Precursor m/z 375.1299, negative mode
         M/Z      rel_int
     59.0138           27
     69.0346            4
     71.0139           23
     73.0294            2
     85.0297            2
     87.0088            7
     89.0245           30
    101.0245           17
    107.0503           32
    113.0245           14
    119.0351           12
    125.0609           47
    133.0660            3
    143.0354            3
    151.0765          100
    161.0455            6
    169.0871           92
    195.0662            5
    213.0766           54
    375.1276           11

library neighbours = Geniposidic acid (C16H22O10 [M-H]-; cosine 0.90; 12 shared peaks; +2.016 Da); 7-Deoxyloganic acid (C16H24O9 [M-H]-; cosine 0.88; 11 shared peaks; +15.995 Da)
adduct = [M-H]-
formula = C16H24O10
fragments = 213.0766 C10H13O5-; 169.0871 C9H13O3-; 151.0765 C9H11O2-; 125.0609 C7H9O2-; 107.0503 C7H7O-
neutral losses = C6H10O5 (an anhydrohexose) to 213.0766
np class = Terpenoids > Monoterpenoids > Iridoids monoterpenoids
name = Mussaenosidic acid
smiles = CC1(O)CCC2C(C(=O)O)=COC(OC3OC(CO)C(O)C(O)C3O)C21
reported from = Cistanche tubulosa, Cistanche phelypaea, Utricularia australis, Scutellaria albida, among others
instrument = Orbitrap ID-X
collision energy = 30% (normalized)
